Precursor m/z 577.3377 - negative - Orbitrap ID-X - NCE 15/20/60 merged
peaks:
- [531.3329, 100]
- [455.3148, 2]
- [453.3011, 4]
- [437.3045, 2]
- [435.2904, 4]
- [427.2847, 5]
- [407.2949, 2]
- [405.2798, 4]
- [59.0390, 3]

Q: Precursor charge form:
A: [M+HCOO]-
Q: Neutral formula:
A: C31H48O7
Q: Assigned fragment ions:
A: 531.3329 C31H47O7-, 453.3011 C29H41O4-, 435.2904 C29H39O3-, 427.2847 C27H39O4-, 405.2798 C28H37O2-
Q: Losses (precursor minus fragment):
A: CH2O2 (formic acid from the adduct) to 531.3329
Q: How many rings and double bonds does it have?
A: 8
Q: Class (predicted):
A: Prenol lipids
Q: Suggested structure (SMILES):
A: COC(=O)C1(C)CCC2(C(=O)O)CCC3(C)C(=CCC4C5(C)CC(O)C(O)C(C)(CO)C5CCC43C)C2C1
Q: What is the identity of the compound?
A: Phytolaccagenin
Q: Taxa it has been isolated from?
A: Phytolacca dodecandra, Phytolacca acinosa, Phytolacca octandra and others
